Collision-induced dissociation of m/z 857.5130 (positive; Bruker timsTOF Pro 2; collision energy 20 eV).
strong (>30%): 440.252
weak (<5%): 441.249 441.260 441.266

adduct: [2M+Na]+
formula: C23H35N3O4
precursor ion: C46H70N6NaO8+
fragments: 440.252 C23H35N3NaO4+
